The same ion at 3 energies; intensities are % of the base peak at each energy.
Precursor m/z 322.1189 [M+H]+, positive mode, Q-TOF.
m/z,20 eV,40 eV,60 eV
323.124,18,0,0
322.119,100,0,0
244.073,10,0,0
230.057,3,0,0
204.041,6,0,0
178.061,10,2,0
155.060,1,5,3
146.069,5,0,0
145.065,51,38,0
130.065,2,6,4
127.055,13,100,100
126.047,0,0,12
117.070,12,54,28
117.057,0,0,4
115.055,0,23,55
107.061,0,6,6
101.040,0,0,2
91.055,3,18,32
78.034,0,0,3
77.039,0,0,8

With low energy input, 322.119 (C18H16N3O3+) is the prominent product ion; with high energy input, 127.055 (C10H7+) is.
Question: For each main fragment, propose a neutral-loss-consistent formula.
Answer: 145.065 C10H9O+; 127.055 C10H7+; 126.047 C10H6+; 117.070 C9H9+; 115.055 C9H7+; 91.055 C7H7+
Question: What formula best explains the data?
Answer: C18H15N3O3
Question: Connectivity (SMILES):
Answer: O=C(Nc1ccc(-c2noc(=O)[nH]2)cc1)C1CC1c1ccccc1
